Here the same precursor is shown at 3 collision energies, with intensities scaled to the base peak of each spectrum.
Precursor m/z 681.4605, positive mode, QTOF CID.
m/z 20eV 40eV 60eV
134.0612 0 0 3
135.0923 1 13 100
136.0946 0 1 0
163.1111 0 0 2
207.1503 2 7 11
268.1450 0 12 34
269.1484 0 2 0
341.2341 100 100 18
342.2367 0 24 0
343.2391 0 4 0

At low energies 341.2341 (C20H29N4O+) dominates the spectrum; 135.0923 (C8H11N2+) does so at high energies.
Ion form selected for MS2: [2M+H]+. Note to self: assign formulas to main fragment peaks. 341.2341 C20H29N4O+, 268.1450 C16H18N3O+, 207.1503 C12H19N2O+, 135.0923 C8H11N2+. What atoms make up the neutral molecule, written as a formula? C20H28N4O. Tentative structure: CCN(CC)C(=O)c1ccc(CNC2CCCc3c2cnn3C)cc1. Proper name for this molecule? N,N-diethyl-4-{[(1-methyl-4,5,6,7-tetrahydro-1H-indazol-4-yl)amino]methyl}benzamide.
